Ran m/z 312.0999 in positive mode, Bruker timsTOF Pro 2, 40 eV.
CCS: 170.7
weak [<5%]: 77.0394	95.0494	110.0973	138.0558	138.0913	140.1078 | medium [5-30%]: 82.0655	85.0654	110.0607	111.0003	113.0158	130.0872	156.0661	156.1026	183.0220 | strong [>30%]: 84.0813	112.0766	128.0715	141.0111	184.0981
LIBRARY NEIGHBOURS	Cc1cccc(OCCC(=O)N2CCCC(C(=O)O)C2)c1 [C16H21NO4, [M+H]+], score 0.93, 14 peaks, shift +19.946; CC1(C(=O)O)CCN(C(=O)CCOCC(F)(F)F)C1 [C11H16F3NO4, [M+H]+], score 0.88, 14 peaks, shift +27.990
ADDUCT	[M+H]+
FORMULA	C15H18ClNO4
SMILES	CC1(C(=O)O)CCN(C(=O)CCOc2ccccc2Cl)C1
